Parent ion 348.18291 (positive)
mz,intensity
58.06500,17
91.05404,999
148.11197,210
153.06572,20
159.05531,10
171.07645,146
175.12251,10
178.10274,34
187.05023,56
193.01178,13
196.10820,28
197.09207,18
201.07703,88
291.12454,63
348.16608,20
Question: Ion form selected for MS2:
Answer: [M+H]+
Question: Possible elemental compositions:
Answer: C13H27F2NO7 (+0.2 ppm), C9H24ClF2N9O (-1.2 ppm), C12H23ClFN9 (+2.1 ppm), C20H21N5O (+2.9 ppm), C11H28Cl2FN7 (-3.2 ppm); 19 CHNOPSFCl formulas within 5 ppm
Question: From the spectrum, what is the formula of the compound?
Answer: C20H21N5O
Question: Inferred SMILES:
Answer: C(NC(=O)N(Cc1ccccc1)C1CC1)c1ccnc(-n2cccn2)c1
Question: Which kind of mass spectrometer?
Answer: Orbitrap ID-X
Question: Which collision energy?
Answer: 30% (normalized)
